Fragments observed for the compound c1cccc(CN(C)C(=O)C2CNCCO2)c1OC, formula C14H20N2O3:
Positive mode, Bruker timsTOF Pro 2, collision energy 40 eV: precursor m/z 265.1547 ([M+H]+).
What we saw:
91.055; 1.00 "C7H7+"
93.071; 0.09 "C7H9+"
121.066; 0.39 "C8H9O+"
